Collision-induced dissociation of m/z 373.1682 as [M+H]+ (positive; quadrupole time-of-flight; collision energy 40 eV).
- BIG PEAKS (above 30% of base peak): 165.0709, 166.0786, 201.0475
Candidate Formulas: C13H27Cl2FN6O (+0.5 ppm), C21H25ClN2O2 (+1.3 ppm), C15H20N10S (+4.3 ppm), C18H25FO7 (+6.7 ppm); 83 CHNOPSFCl formulas within 10 ppm
Formula: C21H25ClN2O2
Fragments: 201.0475 C13H10Cl+, 166.0786 C13H10+, 165.0709 C13H9+
Groups: carboxylic acid; tertiary amine; benzene ring; piperazine; aryl chloride
Smiles: O=C(O)CCCN1CCN(C(c2ccccc2)c2ccccc2Cl)CC1
